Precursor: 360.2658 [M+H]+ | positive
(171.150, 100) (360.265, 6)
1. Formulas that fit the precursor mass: C19H38NO3P (-1.1 ppm), C21H33N3O2 (+3.5 ppm), C16H33F4N3O (+7.1 ppm); 14 CHNOPSFCl formulas within 10 ppm
2. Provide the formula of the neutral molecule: C21H33N3O2
3. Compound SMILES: Cc1ccccc1C(C)(C)CNC(=O)N1CCN(C2CCOCC2)CC1
4. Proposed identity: N-[2-methyl-2-(2-methylphenyl)propyl]-4-(oxan-4-yl)piperazine-1-carboxamide
5. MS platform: Bruker timsTOF Pro 2
6. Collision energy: 20 eV
7. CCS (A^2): 183.8
